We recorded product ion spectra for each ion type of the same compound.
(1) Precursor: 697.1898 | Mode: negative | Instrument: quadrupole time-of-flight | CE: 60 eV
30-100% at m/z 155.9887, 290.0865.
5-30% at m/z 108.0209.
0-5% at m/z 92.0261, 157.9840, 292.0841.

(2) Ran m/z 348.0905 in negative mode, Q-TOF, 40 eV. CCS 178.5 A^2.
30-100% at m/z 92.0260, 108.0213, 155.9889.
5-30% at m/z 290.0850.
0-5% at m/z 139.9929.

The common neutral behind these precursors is 349.0985 from 697.1898 as [2M-H]-; 349.0978 from 348.0905 as [M-H]-.
FORMULA	C17H19NO5S
FRAGMENTS	from the [2M-H]- precursor, 290.0865 C15H16NO3S-; 155.9887 C6H4O3S-
SMILES	c1(OCC(=O)O)ccc(S(=O)(=O)N(C)c2ccccc2CC)cc1
